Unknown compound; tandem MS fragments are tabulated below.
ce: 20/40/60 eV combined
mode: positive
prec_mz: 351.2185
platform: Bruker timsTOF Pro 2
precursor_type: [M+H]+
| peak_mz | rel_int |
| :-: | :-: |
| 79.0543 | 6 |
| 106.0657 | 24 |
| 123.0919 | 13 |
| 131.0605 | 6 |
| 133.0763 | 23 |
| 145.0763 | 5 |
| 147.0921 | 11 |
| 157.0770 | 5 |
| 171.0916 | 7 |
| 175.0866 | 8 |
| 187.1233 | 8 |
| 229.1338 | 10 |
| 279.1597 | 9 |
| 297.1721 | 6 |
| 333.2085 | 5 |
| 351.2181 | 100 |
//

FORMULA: C21H26N4O
SMILES: Cc1cccc(CNC(=O)C2C3CCC2(c2ccnn2C2CCC2)C3)n1
